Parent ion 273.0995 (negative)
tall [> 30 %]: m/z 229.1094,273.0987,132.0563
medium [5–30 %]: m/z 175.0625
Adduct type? [M-H]-. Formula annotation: C13H14N4O3. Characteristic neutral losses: CO2 (carbon dioxide) to 229.1094. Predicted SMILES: Cc1[nH]nc2ncc(C(=O)N3CCC(C(=O)O)C3)cc12. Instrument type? Bruker timsTOF Pro 2. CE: 20 eV. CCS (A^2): 186.0.
